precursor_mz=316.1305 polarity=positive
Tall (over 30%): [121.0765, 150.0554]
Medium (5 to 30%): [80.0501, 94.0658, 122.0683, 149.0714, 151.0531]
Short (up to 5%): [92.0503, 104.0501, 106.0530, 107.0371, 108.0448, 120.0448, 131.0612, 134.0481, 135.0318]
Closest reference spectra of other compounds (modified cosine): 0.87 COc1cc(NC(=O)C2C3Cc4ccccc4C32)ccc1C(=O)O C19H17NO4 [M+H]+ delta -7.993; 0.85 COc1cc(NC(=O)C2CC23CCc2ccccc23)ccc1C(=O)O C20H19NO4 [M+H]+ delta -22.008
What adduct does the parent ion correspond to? [M+H]+
Candidate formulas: C9H14F5N7 (+0.4 ppm), C9H23ClN5O3P (+1.6 ppm), C10H19F2N3O6 (-3.1 ppm), C16H17N3O4 (+4.2 ppm); 43 CHNOPSFCl formulas within 10 ppm
Top-ranked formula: C16H17N3O4
Fragment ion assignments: 150.0554 C8H8NO2+; 149.0714 C8H9N2O+; 121.0765 C7H9N2+; 108.0448 C6H6NO+; 107.0371 C6H5NO+; 94.0658 C6H8N+; 92.0503 C6H6N+; 80.0501 C5H6N+
What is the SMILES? COc1cc(NC(=O)C2CC2c2cnn(C)c2)ccc1C(=O)O
Instrument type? Bruker timsTOF Pro 2
Which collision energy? 40 eV
